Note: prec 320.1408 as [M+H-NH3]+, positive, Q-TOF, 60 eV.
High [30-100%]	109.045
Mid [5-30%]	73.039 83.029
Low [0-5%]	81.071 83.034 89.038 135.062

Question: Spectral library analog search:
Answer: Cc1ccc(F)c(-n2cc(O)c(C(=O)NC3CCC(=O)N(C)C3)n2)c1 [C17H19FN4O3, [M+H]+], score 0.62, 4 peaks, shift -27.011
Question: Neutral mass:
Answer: 336.1598
Question: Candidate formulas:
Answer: C16H21FN4O3 (+0.9 ppm), C16H29FO2S2 (+2.3 ppm), C10H22FN8O2P (+4.0 ppm), C16H24ClF3N2 (+6.1 ppm), C14H18F2N8 (-6.5 ppm); 41 CHNOPSFCl formulas within 10 ppm
Question: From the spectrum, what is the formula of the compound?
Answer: C16H21FN4O3
Question: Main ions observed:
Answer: 109.045 C7H6F+; 73.039 C2H5N2O+
Question: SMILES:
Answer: NC(=O)C(NC(=O)NCC1(c2ccc(F)cc2)CCCC1)C(N)=O
